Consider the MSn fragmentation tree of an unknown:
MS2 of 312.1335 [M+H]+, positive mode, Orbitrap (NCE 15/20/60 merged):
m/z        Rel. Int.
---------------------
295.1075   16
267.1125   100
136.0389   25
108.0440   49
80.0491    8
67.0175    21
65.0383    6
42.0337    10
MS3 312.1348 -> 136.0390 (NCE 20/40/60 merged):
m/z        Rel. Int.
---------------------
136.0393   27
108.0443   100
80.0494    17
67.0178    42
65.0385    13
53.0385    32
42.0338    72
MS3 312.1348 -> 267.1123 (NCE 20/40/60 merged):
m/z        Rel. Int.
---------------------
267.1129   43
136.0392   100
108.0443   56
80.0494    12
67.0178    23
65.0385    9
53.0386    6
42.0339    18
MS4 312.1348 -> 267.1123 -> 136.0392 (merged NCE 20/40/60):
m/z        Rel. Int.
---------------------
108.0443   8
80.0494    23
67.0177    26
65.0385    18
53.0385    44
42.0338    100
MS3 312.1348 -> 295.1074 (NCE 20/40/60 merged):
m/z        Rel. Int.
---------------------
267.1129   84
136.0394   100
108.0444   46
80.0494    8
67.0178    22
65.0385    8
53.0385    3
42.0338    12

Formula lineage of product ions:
C17H18N3O3+ -(C10H12N2O)-> C7H6NO2+
C17H18N3O3+ -(CH3NO)-> C16H15N2O2+ -(C9H9N)-> C7H6NO2+
C17H18N3O3+ -(H3N)-> C17H15N2O3+
FORMULA	C17H17N3O3
SMILES	Cc1cc(C(=O)N2Cc3ccccc3CC2C(N)=O)cc(=O)[nH]1
